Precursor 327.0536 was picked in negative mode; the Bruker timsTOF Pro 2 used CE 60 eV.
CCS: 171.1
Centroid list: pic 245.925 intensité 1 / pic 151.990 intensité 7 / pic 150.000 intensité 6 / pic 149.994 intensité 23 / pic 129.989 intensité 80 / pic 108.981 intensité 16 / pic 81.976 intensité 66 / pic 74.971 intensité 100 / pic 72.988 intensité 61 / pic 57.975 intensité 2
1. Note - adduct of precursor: [M-H]-
2. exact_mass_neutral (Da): 328.0606
3. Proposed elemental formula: C13H11F3N4OS
4. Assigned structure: s1c(NC(=O)NC2CC2c2ccc(F)cc2)nnc1C(F)F
